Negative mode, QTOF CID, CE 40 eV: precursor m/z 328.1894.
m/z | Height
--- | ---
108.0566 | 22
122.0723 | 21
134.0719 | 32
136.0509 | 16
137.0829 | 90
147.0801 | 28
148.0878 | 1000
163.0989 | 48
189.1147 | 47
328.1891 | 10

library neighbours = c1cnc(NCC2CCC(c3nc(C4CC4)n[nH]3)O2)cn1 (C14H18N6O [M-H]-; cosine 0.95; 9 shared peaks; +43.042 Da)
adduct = [M-H]-
candidate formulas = C16H23N7O (+0.8 ppm), C16H31N3S2 (+2.2 ppm), C13H24FN7O2 (-2.7 ppm); 22 CHNOPSFCl formulas within 10 ppm
formula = C16H23N7O
smiles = CN(C)c1nccc(NCC2CCC(c3nc(C4CC4)n[nH]3)O2)n1
